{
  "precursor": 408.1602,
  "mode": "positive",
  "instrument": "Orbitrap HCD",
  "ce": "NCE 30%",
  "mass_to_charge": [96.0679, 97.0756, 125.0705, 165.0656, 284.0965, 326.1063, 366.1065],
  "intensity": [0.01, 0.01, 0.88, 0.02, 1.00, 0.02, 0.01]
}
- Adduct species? [M+H]+
- Neutral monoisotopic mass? 407.1528
- Which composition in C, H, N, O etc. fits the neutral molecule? C20H21N7OS
- Peak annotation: 284.0965 C14H14N5S+, 125.0705 C6H9N2O+
- Tentative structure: Cn1cc(C(CO)Nc2nc(-c3cnccn3)nc3sc4c(c23)CCCC4)cn1
